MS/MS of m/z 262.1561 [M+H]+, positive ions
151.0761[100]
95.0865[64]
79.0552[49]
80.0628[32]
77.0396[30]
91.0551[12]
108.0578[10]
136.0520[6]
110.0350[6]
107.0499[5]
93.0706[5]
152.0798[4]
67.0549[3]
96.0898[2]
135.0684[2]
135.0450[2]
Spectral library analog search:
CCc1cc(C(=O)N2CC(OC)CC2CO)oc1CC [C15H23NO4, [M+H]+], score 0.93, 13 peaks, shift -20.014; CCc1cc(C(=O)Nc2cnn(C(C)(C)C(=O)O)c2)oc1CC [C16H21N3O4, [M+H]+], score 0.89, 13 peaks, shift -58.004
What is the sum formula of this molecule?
C14H19N3O2
Peak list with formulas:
151.0761 C9H11O2+; 136.0520 C6H6N3O+; 110.0350 C4H4N3O+; 95.0865 C7H11+; 91.0551 C7H7+; 80.0628 C6H8+; 79.0552 C6H7+; 77.0396 C6H5+
Degree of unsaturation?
7
Groups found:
amide, furan, pyrazole
Known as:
4,5-diethyl-N-(1-ethyl-1H-pyrazol-4-yl)furan-2-carboxamide
What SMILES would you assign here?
CCc1cc(C(=O)Nc2cnn(CC)c2)oc1CC
Instrument:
Bruker timsTOF Pro 2
Which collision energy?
60 eV
Collision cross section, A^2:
171.4
